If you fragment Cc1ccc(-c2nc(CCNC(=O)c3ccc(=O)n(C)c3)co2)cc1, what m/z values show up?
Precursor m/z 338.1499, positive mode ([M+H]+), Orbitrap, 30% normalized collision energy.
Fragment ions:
69.0332 4
118.0649 7
136.0391 100
158.0963 6
186.0914 93
229.0978 4
